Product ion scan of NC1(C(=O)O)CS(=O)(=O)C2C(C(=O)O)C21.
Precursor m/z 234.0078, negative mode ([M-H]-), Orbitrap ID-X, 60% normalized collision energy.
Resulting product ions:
66.034:100[C4H4N-] 63.962:44[O2S-] 108.045:36[C6H6NO-] 40.019:26[C2H2N-] 82.066:11[C5H8N-] 80.965:9
